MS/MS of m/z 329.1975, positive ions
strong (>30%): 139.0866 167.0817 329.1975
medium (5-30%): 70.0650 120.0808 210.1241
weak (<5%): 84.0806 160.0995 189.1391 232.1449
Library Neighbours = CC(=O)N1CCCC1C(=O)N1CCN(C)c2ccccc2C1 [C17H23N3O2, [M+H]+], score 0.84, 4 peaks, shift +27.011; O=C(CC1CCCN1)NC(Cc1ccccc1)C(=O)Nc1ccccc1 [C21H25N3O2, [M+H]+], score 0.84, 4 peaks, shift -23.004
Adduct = [M+H]+
Formula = C18H24N4O2
Precursor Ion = C18H25N4O2+
Fragments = 210.1241 C10H16N3O2+, 167.0817 C8H11N2O2+, 139.0866 C7H11N2O+, 120.0808 C8H10N+, 70.0650 C4H8N+
Smiles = O=C1C2CCCN2C(=O)N1CCN1CCN(c2ccccc2)CC1
Instrument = Orbitrap ID-X
Collision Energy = NCE 45%
